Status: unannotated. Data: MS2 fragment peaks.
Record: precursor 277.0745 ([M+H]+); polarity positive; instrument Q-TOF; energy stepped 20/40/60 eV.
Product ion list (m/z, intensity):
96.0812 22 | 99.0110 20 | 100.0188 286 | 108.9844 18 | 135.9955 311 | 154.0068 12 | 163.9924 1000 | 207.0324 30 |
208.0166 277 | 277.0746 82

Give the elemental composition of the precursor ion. C14H14ClN2O2+
List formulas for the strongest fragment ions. 208.0166 C10H7ClNO2+; 207.0324 C10H8ClN2O+; 163.9924 C8H3ClNO+; 135.9955 C7H3ClN+; 100.0188 C7H2N+
From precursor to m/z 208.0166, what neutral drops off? C4H7N
Provide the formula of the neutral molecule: C14H13ClN2O2
Propose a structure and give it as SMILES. c1(C#N)ccc(Cl)c(C(=O)N2CCOCC23CC3)c1
State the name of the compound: 4-chloro-3-{7-oxa-4-azaspiro[2.5]octane-4-carbonyl}benzonitrile
